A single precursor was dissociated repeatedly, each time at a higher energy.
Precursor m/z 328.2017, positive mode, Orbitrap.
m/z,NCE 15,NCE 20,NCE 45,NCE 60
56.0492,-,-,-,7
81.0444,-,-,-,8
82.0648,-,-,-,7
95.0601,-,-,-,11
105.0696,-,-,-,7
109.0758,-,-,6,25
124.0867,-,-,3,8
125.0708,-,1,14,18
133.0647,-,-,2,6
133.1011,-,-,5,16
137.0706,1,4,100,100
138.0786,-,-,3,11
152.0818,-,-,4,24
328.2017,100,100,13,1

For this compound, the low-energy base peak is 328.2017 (C19H26N3O2+) and the high-energy base peak is 137.0706 (C7H9N2O+).
- Which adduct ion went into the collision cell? [M+H]+
- Label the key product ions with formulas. 152.0818 C7H10N3O+; 138.0786 C7H10N2O+; 137.0706 C7H9N2O+; 133.1011 C10H13+; 125.0708 C6H9N2O+; 109.0758 C6H9N2+; 95.0601 C5H7N2+
- Give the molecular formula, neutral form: C19H25N3O2
- What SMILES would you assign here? CC(C)c1ccc(CCC(=O)NCc2cnc3n2CCOC3)cc1
